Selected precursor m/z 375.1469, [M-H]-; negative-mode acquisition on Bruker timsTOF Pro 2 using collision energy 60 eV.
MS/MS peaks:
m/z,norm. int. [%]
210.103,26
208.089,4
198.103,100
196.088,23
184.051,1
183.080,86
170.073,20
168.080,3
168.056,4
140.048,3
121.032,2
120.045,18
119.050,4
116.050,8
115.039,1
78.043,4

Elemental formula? C21H20N4O3
Please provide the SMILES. O=C(O)c1ccc(C(=O)N2CCC(c3nc(-c4ccccc4)n[nH]3)CC2)cc1
Substance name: 4-[4-(3-phenyl-1H-1,2,4-triazol-5-yl)piperidine-1-carbonyl]benzoic acid
